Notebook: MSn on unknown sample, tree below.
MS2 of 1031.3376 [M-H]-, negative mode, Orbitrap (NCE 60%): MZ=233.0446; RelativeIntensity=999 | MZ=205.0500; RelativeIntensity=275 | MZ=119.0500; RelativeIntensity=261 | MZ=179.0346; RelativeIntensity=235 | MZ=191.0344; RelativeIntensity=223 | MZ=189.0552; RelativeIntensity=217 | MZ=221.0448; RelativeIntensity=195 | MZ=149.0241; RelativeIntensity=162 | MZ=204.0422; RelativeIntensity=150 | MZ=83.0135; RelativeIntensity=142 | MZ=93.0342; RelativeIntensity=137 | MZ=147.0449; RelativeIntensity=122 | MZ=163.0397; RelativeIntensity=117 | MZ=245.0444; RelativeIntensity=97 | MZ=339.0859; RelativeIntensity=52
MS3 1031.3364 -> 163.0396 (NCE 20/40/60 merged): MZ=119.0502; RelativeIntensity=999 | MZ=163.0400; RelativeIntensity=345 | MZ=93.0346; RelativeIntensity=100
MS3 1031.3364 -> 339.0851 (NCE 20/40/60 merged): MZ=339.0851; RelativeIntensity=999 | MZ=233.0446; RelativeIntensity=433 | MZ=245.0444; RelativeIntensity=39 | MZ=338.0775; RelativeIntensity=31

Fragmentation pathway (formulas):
C49H59O24- -(C40H52O21)-> C9H7O3-
Neutral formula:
C49H60O24
In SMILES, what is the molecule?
C1(OC(C)=O)C(C)OC(OC2C(C)OC(OC3C(C)OC(c4c(O)cc(OC5OC(CO)C(O)C5O)c(C(=O)CCc5ccc(O)cc5)c4O)C(O)C3O)C(O)C2OC(=O)C=Cc2ccc(O)cc2)C(O)C1O
